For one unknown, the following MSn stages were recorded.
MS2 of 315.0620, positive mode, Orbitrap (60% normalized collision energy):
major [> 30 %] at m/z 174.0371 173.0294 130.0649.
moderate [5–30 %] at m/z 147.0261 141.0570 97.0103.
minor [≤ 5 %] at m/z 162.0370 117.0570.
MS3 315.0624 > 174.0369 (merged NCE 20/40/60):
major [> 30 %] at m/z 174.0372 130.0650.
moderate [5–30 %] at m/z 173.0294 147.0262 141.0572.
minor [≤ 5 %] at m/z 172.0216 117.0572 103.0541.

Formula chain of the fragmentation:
C16H15N2OS2+ -(C6H7NOS)-> C10H8NS+
- What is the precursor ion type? [M+H]+
- MolecularFormula: C16H14N2OS2
- SMILES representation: O=C(Cc1cccs1)NCc1cccnc1-c1ccsc1
